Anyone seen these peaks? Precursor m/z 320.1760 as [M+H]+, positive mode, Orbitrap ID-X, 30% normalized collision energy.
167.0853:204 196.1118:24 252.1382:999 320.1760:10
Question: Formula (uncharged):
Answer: C20H21N3O
Question: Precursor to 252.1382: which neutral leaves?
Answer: C3H4N2
Question: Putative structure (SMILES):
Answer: O=C(NCCCn1ccnc1)C(c1ccccc1)c1ccccc1
